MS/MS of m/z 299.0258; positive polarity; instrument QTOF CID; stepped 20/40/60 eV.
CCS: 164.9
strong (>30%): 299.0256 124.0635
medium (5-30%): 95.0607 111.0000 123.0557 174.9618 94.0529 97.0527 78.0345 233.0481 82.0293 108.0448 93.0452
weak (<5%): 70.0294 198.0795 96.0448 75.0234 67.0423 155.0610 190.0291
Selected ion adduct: [M+H]+
What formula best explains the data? C12H11ClN2O3S
Identify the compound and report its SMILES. COc1ccnc(NS(=O)(=O)c2ccc(Cl)cc2)c1
